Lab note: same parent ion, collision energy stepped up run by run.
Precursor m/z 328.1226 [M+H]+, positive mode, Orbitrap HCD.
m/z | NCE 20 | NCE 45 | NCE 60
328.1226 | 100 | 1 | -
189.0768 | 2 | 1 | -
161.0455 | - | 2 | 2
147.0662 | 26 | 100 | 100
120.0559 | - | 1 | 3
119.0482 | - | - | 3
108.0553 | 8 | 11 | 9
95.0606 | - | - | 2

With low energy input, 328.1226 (C16H18N5OS+) is the prominent product ion; with high energy input, 147.0662 (C7H7N4+) is.
Fragments	147.0662 C7H7N4+
Formula	C16H17N5OS
Smiles	C(CNc1cnc2cnccn12)C(=O)Nc1ccc(SC)cc1
Name	3-({IMIDAZO[1,2-A]PYRAZIN-3-YL}AMINO)-N-[4-(METHYLSULFANYL)PHENYL]PROPANAMIDE
